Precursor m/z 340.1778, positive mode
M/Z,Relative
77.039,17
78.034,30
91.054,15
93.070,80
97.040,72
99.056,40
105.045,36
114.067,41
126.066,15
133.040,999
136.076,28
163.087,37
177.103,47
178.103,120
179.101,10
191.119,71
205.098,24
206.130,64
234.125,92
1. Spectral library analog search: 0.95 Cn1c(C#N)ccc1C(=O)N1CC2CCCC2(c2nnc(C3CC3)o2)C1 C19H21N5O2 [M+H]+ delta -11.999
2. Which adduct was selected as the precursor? [M+H]+
3. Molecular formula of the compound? C18H21N5O2
4. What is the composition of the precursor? C18H22N5O2+
5. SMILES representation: c1cc(C#N)n(C)c1C(=O)N1CC2CCCC2(c2nnc(CC)o2)C1
6. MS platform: Bruker timsTOF Pro 2
7. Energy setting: 40 eV
8. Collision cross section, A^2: 183.3
